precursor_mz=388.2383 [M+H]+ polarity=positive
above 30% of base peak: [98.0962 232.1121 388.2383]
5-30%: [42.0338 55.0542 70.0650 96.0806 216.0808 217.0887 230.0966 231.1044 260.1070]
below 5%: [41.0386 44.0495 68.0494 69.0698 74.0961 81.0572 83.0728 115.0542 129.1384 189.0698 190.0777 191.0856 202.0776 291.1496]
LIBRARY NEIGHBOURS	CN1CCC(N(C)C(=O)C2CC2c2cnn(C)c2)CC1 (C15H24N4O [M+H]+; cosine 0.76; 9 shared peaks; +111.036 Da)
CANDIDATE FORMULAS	C25H29N3O (-0.1 ppm), C15H35FN3O5P (+3.1 ppm), C12H34ClN9OS (+3.8 ppm), C24H34ClNO (-4.8 ppm); 23 CHNOPSFCl formulas within 5 ppm
FORMULA	C25H29N3O
FRAGMENTS	260.1070 C18H14NO+; 232.1121 C17H14N+; 98.0962 C6H12N+
RDBE	13
SMILES	c1cccc(-c2c(CC(=O)N(C)C3CCN(C)CC3)c(C)nc3ccccc23)c1
INSTRUMENT	Orbitrap ID-X, MSn scans merged into one pseudo-MS2
COLLISION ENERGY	merged NCE 20/40/45/60
